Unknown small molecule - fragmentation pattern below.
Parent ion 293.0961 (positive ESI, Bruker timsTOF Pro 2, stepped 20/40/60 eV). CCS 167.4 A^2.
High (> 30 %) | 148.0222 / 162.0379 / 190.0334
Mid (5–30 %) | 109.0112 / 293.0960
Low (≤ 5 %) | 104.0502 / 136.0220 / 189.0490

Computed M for [M+H]+: 293.0961 - 1.0073 = 292.0888
Note: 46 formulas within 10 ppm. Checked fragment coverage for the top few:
C8H15F3N2O6 +2.1 ppm, 91%
C14H16N2O3S +2.3 ppm, 100%
C8H17N6O2PS +5.8 ppm, 100%
Tie-break: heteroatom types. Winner C14H16N2O3S (+2.3 ppm, RDBE 8); runner-up C8H17N6O2PS needs more element kinds.
Taking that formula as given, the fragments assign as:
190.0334 C10H8NOS+, loss of C4H9NO2
162.0379 C9H8NS+, loss of C5H9NO3
148.0222 C8H6NS+, loss of C6H11NO3
These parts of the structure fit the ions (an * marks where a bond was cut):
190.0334 *C(=O)CCc1nc2ccccc2s1
162.0379 *CCc1nc2ccccc2s1
148.0222 *Cc1nc2ccccc2s1
Best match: O=C(CCc1nc2ccccc2s1)NCCCC(=O)O [C14H16N2O3S]
